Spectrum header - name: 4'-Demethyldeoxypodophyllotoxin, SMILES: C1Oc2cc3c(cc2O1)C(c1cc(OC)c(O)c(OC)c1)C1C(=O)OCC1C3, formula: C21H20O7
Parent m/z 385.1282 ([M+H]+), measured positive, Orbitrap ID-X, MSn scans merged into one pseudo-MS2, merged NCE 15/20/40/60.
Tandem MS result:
m/e|Abundance|label
77.0385|4|C6H5+
102.0464|5|C8H6+
115.0540|34|C9H7+
117.0698|5|C9H9+
127.0541|6|C10H7+
128.0618|68|C10H8+
129.0696|100|C10H9+
143.0489|8|C10H7O+
145.0646|10|C10H9O+
157.0646|16|C11H9O+
172.0518|4|C11H8O2+
173.0596|17|C11H9O2+
185.0595|11|C12H9O2+
187.0753|19|C12H11O2+
231.0652|82|C13H11O4+
